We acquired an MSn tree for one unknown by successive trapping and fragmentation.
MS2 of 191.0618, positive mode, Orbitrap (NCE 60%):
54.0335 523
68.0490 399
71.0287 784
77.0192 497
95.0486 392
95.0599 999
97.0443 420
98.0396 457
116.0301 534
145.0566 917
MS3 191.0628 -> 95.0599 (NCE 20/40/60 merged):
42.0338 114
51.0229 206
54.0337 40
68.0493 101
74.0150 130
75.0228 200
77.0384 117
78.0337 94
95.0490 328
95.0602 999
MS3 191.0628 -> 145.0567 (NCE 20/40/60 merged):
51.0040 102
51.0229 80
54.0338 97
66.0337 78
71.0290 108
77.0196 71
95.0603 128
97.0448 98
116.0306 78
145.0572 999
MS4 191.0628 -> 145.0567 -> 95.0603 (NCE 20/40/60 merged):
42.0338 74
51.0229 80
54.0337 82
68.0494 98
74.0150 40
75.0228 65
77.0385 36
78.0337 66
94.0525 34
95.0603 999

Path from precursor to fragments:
C7H9F2N2O2+ -(C2H2F2O2)-> C5H7N2+
C7H9F2N2O2+ -(CH2O2)-> C6H7F2N2+ -(CF2)-> C5H7N2+
- Precursor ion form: [M+H]+
- What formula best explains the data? C7H8F2N2O2
- Identify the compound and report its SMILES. Cc1cc(C(F)F)nn1CC(=O)O
